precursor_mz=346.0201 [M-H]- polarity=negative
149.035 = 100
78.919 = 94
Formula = C15H14BrN3O2
Fragments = 149.035 C7H5N2O2-; 78.919 Br-
Diagnostic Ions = 78.919 = bromide
Smiles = N(C(=O)c1cc(Br)cnc1C1CC1)c1nc(C)ccc1O
Name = 5-bromo-2-cyclopropyl-N-(3-hydroxy-6-methylpyridin-2-yl)pyridine-3-carboxamide
Instrument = Bruker timsTOF Pro 2
Collision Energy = 60 eV
Ccs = 174.0
